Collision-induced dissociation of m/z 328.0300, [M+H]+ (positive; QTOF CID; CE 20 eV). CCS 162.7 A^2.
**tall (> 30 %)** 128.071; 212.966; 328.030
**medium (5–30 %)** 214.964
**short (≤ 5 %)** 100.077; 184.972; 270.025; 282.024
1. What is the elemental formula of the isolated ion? C12H15BrN3O3+
2. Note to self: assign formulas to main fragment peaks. 282.024 C11H13BrN3O+; 212.966 C7H6BrN2O+; 128.071 C6H10NO2+
3. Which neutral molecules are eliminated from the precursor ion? CH2O2 (formic acid (or H2O + CO)) to 282.024
4. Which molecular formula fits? C12H14BrN3O3
5. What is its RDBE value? 7
6. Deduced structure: CN(CC(=O)Nc1ccc(Br)cn1)C1CCOC1=O
